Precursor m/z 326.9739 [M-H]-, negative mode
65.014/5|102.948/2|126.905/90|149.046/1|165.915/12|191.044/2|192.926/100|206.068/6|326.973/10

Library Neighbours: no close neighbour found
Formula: C10H9IN4O
Fragments: 192.926 C3H2IN2-, 126.905 I-, 65.014 C3HN2-
Smiles: O=C(NCc1ccccn1)c1[nH]ncc1I
Instrument: Orbitrap ID-X, MSn scans merged into one pseudo-MS2
Collision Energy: merged NCE 20/30/40/60
